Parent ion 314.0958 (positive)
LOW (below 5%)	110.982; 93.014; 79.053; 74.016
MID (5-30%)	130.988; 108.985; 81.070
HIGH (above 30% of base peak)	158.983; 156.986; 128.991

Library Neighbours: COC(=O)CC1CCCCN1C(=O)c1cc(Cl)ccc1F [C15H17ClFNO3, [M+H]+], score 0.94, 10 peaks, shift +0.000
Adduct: [M+H]+
Formula: C15H17ClFNO3
Fragments: 156.986 C7H3ClFO+, 128.991 C6H3ClF+, 81.070 C6H9+
Groups: ester; amide; methoxy; benzene ring; aryl fluoride; aryl chloride
Name: methyl 1-(2-chloro-6-fluorobenzamido)cyclohexane-1-carboxylate
Smiles: COC(=O)C1(NC(=O)c2c(F)cccc2Cl)CCCCC1
Instrument: Bruker timsTOF Pro 2
Collision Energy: 60 eV
Ccs: 163.8
